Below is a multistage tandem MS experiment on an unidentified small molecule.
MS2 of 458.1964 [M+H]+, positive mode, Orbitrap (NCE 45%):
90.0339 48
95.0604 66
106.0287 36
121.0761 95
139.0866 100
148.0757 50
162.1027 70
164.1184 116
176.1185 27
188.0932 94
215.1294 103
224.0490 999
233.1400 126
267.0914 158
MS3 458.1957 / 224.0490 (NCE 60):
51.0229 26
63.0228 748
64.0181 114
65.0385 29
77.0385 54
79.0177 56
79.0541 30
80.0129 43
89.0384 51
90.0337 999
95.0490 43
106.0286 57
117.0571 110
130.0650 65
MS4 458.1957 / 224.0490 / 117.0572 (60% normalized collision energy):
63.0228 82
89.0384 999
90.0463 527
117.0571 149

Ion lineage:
C21H28N7O3S+, minus C12H18N4O gives C9H10N3O2S+, minus CH3N2O2S gives C8H7N+
FORMULA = C21H27N7O3S
SMILES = C(C)(C)n1nnc2cc(S(=O)(=O)N(C)CC(=O)N3CCN(c4ccccn4)CC3)ccc21
